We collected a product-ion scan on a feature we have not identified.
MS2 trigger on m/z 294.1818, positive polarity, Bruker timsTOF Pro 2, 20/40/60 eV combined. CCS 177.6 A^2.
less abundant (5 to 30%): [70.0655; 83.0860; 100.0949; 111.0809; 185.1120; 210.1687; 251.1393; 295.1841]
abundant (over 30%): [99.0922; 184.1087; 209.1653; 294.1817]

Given [M+H-NH3]+, one obtains M = 294.1818 + 16.0193 = 310.2011 Da.
The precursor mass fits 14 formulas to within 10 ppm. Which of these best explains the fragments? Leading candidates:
C15H26N4O3 +1.9 ppm, 89%
C9H27N8O2P +5.2 ppm, 87%
C13H25F3N4O +9.8 ppm, 53%
C10H24F2N8O -9.8 ppm, 53%
Fragment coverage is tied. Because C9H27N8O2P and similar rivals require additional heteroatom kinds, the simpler C15H26N4O3 is chosen (+1.9 ppm; RDBE 5).
Key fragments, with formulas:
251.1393 C13H19N2O3+, loss of C2H5N
209.1653 C12H21N2O+, loss of C3H3NO2
184.1087 C8H14N3O2+, loss of C7H10O
111.0809 C7H11O+, loss of C8H13N3O2
99.0922 C5H11N2+, loss of C10H13NO3
83.0860 C6H11+, loss of C9H13N3O3
70.0655 C4H8N+, loss of C11H16N2O3
Proposed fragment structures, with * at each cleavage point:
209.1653 *CN1CCN(C(=O)CC2CCCC2)CC1
111.0809 *C(=O)CC1CCCC1
99.0922 *CN1CCN(*)CC1
83.0860 *CC1CCCC1
Annotation: NC(=O)NC(=O)CCN1CCN(C(=O)CC2CCCC2)CC1, C15H26N4O3
